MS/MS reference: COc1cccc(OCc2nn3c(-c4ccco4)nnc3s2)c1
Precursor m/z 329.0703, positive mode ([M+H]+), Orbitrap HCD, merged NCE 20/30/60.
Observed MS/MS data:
strong, > 30 %: 206.026 [C8H6N4OS+], 329.070 [C15H13N4O3S+], 94.028, 179.015
medium, 5–30 %: 110.990, 162.055, 85.993, 137.060 [C8H9O2+], 168.023, 163.063, 95.049 [C6H7O+]
weak, ≤ 5 %: 125.059 [C7H9O2+], 136.050, 109.065 [C7H9O+], 93.021, 57.987
